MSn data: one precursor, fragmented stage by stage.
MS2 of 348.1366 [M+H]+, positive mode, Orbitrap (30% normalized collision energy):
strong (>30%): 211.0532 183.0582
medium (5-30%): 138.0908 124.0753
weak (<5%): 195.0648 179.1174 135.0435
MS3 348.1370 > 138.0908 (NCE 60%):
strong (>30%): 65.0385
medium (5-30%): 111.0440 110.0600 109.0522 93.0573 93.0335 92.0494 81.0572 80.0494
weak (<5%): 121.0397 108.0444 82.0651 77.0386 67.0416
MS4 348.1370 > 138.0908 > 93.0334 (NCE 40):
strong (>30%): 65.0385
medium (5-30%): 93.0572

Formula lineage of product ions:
C17H22N3O3S+ -(C9H10N2O2S)-> C8H12NO+ -(C2H7N)-> C6H5O+
What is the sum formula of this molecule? C17H21N3O3S
Please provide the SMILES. O=C(CSc1nc(=O)cc(CCC)[nH]1)Nc1ccc(OCC)cc1
